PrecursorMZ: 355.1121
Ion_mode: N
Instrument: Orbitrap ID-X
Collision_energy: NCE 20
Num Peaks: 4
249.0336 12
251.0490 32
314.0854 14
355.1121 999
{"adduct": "[M-H]-", "formula": "C19H20N2O3S", "fragments": "251.0490 C11H11N2O3S-", "smiles": "Cc1noc(C)c1-c1ccc(S(=O)(=O)NCCc2ccccc2)cc1", "name": "4-(3,5-DIMETHYL-1,2-OXAZOL-4-YL)-N-(2-PHENYLETHYL)BENZENE-1-SULFONAMIDE"}
